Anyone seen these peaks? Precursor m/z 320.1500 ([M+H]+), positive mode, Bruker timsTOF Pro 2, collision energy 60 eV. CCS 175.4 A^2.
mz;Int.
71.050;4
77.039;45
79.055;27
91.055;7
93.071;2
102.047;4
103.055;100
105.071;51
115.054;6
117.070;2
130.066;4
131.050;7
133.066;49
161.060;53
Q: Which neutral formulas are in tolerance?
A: C17H21NO5 (+2.4 ppm), C18H22FNOS (+6.6 ppm), C9H24Cl2FN7 (-8.5 ppm); 32 CHNOPSFCl formulas within 10 ppm
Q: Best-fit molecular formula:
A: C17H21NO5
Q: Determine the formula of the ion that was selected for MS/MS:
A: C17H22NO5+
Q: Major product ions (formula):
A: 161.060 C10H9O2+; 133.066 C9H9O+; 131.050 C9H7O+; 105.071 C8H9+; 103.055 C8H7+; 91.055 C7H7+; 79.055 C6H7+; 77.039 C6H5+
Q: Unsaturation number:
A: 8
Q: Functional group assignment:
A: carboxylic acid; amide; benzene ring
Q: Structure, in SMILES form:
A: O=C(O)CC1(NC(=O)c2ccc3c(c2)CCOC3)CCOCC1
